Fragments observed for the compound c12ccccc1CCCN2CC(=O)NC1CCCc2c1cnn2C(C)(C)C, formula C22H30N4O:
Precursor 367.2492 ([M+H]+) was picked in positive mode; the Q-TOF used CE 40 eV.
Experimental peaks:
strong (>30%): 146.0968 121.0763
medium (5-30%): 191.1183
weak (<5%): 94.0655
CCS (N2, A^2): 187.9
